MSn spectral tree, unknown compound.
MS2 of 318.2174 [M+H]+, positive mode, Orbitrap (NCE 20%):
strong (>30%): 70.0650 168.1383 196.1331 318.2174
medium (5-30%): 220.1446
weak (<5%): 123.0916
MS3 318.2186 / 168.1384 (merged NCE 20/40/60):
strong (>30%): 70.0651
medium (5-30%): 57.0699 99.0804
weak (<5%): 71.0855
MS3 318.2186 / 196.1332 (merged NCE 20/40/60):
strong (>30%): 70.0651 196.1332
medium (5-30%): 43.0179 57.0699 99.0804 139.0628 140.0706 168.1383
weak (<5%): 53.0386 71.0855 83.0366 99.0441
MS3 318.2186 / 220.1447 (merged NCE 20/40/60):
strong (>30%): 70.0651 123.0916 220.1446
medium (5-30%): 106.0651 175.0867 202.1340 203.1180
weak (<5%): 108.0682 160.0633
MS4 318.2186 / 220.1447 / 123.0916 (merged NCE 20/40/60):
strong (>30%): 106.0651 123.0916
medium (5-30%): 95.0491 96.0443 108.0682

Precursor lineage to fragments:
C18H28N3O2+, minus C8H10N2O gives C10H18NO+
C18H28N3O2+, minus C7H10N2 gives C11H18NO2+
C18H28N3O2+, minus C6H10O gives C12H18N3O+, minus C5H7NO gives C7H11N2+
formula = C18H27N3O2
smiles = CCc1cccnc1NC(=O)C1CCCN1C(=O)CC(C)(C)C
name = 1-(3,3-dimethylbutanoyl)-N-(3-ethylpyridin-2-yl)pyrrolidine-2-carboxamide
